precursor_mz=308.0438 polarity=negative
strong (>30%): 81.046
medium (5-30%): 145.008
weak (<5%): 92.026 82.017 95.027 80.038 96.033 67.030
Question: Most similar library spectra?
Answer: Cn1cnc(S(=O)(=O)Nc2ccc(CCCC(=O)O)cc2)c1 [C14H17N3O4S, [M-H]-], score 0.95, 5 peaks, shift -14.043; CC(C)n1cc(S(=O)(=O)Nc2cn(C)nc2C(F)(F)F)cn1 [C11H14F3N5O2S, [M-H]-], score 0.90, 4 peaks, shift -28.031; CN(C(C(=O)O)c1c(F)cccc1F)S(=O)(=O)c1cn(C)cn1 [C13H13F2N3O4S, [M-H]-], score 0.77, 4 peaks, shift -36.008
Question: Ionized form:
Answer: [M-H]-
Question: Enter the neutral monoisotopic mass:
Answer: 309.0507
Question: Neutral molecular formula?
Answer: C9H10F3N5O2S
Question: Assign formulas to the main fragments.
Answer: 145.008 C4H5N2O2S-, 81.046 C4H5N2-
Question: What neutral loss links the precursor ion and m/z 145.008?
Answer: C5H4F3N3
Question: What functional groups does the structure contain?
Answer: sulfonamide, imidazole, pyrazole, trifluoromethyl
Question: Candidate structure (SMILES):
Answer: Cn1cnc(S(=O)(=O)Nc2cn(C)nc2C(F)(F)F)c1
Question: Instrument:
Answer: Bruker timsTOF Pro 2
Question: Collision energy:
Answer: 60 eV
Question: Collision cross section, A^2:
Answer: 158.3
